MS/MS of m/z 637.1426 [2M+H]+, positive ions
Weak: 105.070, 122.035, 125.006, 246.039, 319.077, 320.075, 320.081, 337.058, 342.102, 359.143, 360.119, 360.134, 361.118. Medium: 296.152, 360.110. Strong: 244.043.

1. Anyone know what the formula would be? C15H14N2O4S
2. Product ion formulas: 244.043 C13H10NO2S+
3. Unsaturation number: 10
4. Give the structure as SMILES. Cc1csc(C(=O)Nc2ccc(C(=O)NCC(=O)O)cc2)c1
5. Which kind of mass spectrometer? Bruker timsTOF Pro 2
6. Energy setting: 40 eV
7. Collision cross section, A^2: 252.2
